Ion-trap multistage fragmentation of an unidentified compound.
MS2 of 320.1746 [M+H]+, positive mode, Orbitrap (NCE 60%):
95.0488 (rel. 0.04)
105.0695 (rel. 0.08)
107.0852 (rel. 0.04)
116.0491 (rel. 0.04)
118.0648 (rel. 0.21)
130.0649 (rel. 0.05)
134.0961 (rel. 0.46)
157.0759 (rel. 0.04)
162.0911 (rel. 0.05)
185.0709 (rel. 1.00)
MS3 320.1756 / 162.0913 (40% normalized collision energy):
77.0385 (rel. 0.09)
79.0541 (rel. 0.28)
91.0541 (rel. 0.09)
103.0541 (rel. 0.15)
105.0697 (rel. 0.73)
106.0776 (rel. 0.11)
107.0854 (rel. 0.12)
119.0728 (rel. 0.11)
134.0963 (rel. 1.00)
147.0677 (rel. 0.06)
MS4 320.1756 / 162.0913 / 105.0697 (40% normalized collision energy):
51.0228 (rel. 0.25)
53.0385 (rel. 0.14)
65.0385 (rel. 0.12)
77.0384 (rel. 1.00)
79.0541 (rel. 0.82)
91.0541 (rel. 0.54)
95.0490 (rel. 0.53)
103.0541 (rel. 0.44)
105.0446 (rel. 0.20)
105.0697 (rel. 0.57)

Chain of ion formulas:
C20H22N3O+, minus C10H10N2 gives C10H12NO+, minus C2H3NO gives C8H9+
- Which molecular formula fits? C20H21N3O
- In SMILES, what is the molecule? CN(C(=O)c1cnn(-c2ccccc2)c1C)c1ccc(C)cc1C
